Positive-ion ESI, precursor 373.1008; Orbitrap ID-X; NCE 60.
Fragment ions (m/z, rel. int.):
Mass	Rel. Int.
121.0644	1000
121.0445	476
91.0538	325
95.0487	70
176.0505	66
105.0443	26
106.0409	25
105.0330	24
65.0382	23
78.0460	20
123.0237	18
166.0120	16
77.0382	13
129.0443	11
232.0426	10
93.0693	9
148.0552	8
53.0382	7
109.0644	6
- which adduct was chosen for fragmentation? [M+H]+
- Composition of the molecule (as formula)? C19H17FN2O3S
- Compound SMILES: COc1cccc(CNC(=O)CSc2ncc(-c3ccc(F)cc3)o2)c1
